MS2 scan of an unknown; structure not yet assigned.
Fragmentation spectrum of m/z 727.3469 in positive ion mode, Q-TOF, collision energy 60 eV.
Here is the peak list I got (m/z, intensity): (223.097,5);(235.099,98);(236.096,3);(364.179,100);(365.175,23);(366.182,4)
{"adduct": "[2M+H]+", "formula": "C20H21N5O2", "smiles": "Cc1cc(NCC2(C(N)=O)CCOCC2)n2c(nc3ccccc32)c1C#N"}
